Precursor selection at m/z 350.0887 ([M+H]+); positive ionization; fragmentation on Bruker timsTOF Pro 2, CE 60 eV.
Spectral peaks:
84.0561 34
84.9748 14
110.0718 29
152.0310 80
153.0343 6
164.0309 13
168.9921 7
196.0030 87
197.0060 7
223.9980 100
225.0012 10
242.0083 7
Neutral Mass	349.0809
Precursor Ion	C15H14F2N5OS+
Fragments	223.9980 C10H4F2NOS+, 196.0030 C9H4F2NS+, 84.0561 C3H6N3+
Formula	C15H13F2N5OS
Rdbe	11
Groups	amide; benzene ring; thiazole; aryl fluoride
Smiles	c1(-c2nc(C(=O)NC(C)c3nncn3C)cs2)c(F)cccc1F
